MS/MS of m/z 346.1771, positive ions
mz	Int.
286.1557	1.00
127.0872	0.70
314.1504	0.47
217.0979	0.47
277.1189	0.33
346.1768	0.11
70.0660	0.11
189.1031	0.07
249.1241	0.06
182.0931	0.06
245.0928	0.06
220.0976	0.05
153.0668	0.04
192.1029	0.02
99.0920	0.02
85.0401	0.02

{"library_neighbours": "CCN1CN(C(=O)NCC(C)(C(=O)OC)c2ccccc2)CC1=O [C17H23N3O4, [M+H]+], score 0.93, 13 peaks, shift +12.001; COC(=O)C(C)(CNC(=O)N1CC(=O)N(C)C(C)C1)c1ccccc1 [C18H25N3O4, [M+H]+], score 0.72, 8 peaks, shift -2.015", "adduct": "[M+H]+", "candidate_formulas": "C15H30ClF2NOS (-1.9 ppm), C18H23N3O4 (+2.8 ppm), C14H27F3NO3P (+5.1 ppm), C13H29FNO6P (-5.3 ppm); 48 CHNOPSFCl formulas within 10 ppm", "formula": "C18H23N3O4", "rdbe": "9", "smiles": "COC(=O)C(C)(CNC(=O)N1CC(=O)N(C2CC2)C1)c1ccccc1", "instrument": "Bruker timsTOF Pro 2", "collision_energy": "20 eV", "ccs": "184.4"}
